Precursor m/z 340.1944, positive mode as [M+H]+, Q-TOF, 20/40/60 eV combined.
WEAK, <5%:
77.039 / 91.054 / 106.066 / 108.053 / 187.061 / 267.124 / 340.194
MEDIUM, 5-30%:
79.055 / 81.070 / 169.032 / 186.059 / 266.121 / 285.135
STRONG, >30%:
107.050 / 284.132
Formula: C18H29NO3S
Groups: secondary amine, benzene ring
Smiles: CC(C)(C)OC1CC(NCc2ccc(S(C)(=O)=O)cc2)C1(C)C
